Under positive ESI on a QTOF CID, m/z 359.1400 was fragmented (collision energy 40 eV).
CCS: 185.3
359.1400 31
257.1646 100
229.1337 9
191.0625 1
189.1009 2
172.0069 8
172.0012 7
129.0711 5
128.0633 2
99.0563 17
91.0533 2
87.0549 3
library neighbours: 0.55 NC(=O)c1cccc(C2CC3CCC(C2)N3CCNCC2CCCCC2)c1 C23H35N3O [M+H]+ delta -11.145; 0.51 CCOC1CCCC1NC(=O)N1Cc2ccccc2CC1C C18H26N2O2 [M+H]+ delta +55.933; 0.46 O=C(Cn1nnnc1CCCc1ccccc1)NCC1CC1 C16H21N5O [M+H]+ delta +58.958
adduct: [M+Na]+
formula: C17H24N2O3S
smiles: CS(=O)(=O)CCNC(=O)N1CC(c2ccccc2)C2(CCC2)C1
